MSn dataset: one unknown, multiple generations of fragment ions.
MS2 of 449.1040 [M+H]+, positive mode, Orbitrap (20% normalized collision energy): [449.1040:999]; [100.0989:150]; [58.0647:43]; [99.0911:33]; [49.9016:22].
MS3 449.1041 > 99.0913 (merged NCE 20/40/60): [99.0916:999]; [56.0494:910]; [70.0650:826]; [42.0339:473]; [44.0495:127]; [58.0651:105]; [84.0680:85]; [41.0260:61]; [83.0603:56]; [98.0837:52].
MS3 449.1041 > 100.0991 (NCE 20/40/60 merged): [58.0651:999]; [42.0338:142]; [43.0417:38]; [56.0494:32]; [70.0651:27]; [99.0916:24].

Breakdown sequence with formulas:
C20H22ClN4O4S+ -(C15H11ClN2O4S)-> C5H11N2+
C20H22ClN4O4S+ -(C15H10ClN2O4S)-> C5H12N2+
Which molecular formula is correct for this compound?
C20H21ClN4O4S
Structure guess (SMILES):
COc1ccc(-c2nnc(-c3cc(S(=O)(=O)N4CCN(C)CC4)ccc3Cl)o2)cc1
Name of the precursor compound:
1-{4-CHLORO-3-[5-(4-METHOXYPHENYL)-1,3,4-OXADIAZOL-2-YL]BENZENESULFONYL}-4-METHYLPIPERAZINE
